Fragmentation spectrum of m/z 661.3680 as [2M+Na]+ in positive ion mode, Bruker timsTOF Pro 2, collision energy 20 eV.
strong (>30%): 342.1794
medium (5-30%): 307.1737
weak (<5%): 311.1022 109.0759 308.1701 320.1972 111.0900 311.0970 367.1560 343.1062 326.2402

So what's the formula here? C17H25N3O3. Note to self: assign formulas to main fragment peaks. 342.1794 C17H25N3NaO3+. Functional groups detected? amide; urea; piperidine; pyrrolidine; furan. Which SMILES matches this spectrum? c1cocc1CNC(=O)N1CCC(CC(=O)N2CCCC2)CC1.
